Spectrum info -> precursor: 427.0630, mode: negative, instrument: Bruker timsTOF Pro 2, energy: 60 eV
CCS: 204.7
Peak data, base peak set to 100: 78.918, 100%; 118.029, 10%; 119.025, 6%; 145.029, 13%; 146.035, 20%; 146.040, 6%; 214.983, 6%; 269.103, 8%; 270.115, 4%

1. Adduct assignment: [M+HCOO]-
2. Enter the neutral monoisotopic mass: 382.0641
3. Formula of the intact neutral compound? C15H19BrN4O3
4. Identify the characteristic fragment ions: 78.918 = bromide
5. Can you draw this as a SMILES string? CCc1noc(C)c1CNC(=O)NCc1cc(Br)cnc1OC
